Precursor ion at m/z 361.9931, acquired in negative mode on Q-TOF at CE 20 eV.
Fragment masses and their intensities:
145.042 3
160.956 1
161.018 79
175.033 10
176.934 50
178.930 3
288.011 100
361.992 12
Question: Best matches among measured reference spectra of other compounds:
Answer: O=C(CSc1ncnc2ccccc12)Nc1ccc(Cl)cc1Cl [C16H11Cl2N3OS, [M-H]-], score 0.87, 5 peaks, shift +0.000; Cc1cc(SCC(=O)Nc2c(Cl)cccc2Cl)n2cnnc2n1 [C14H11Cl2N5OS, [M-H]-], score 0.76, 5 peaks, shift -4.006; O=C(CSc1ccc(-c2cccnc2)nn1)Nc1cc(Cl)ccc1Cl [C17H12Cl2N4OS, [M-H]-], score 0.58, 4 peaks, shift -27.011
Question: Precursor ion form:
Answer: [M-H]-
Question: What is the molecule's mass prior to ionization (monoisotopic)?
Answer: 363.0000
Question: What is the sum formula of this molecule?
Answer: C16H11Cl2N3OS
Question: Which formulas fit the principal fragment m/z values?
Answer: 175.033 C9H7N2S-, 161.018 C8H5N2S-
Question: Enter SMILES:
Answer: O=C(CSc1ncnc2ccccc12)Nc1c(Cl)cccc1Cl
Question: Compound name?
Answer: N-(2,6-dichlorophenyl)-2-(quinazolin-4-ylsulfanyl)acetamide
